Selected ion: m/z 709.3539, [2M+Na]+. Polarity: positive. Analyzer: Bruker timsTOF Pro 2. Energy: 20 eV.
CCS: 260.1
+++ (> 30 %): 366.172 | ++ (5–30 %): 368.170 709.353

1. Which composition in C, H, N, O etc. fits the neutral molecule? C17H29NO4S
